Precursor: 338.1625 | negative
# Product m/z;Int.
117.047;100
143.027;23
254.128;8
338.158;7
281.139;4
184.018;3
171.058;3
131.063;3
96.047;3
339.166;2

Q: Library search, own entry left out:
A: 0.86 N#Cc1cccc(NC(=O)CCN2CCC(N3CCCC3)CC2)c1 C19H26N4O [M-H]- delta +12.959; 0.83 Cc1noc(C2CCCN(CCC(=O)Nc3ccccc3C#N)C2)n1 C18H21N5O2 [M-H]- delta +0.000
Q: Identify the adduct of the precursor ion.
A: [M-H]-
Q: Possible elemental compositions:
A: C9H23FN9O2P (+0.4 ppm), C18H21N5O2 (+0.7 ppm), C17H26ClN3O2 (-4.7 ppm); 32 CHNOPSFCl formulas within 10 ppm
Q: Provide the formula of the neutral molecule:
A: C18H21N5O2
Q: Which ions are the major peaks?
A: 171.058 C10H7N2O-; 143.027 C8H3N2O-; 131.063 C8H7N2-; 117.047 C7H5N2-
Q: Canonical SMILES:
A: Cc1noc(C2CCN(CCC(=O)Nc3ccccc3C#N)CC2)n1
Q: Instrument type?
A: Bruker timsTOF Pro 2
Q: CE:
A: 40 eV
Q: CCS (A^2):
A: 189.6
